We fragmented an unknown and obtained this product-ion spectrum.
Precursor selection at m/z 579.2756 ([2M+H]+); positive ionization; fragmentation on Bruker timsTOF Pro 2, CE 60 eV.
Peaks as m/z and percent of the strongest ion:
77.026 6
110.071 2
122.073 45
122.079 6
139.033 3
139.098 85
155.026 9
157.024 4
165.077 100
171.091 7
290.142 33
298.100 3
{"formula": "C14H16FN5O", "smiles": "C1CCn2c1nnc2CNC(=O)NCc1cccc(F)c1"}
